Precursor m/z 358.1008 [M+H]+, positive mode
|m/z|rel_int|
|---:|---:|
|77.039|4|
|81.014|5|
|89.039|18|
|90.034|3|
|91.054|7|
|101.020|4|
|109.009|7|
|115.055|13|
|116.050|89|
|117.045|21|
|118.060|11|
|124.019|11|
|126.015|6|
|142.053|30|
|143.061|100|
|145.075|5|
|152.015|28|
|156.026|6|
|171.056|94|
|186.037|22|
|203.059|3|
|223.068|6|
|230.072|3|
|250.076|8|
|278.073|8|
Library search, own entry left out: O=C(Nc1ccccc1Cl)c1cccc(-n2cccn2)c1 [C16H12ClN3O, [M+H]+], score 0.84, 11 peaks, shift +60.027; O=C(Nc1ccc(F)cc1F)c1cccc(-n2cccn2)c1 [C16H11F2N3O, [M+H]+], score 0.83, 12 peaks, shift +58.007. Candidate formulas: C11H19ClF2N5O2P (+0.6 ppm), C18H13F2N3O3 (+2.9 ppm), C13H22ClFNO5P (+7.6 ppm); 104 CHNOPSFCl formulas within 10 ppm. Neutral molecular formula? C18H13F2N3O3. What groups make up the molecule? ester, amide, methoxy, benzene ring, pyrazole, aryl fluoride. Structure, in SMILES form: COC(=O)c1cc(NC(=O)c2ccc(-n3cccn3)cc2)c(F)cc1F. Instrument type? Bruker timsTOF Pro 2. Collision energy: 60 eV. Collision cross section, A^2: 172.8.
